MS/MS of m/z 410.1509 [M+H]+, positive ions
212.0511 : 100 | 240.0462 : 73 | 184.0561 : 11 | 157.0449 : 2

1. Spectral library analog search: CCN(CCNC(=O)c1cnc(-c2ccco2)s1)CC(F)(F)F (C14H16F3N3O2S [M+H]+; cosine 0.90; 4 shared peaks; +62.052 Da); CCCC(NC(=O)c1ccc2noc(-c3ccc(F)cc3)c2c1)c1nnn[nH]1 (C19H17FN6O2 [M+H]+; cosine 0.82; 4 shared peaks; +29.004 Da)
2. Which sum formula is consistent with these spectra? C22H20FN3O4
3. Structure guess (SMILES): O=C(c1ccc(-c2nc3ccc(F)cc3o2)cc1)N1CCN(C(=O)C2(O)CC2)CC1
4. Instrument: Orbitrap ID-X
5. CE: 60% (normalized)
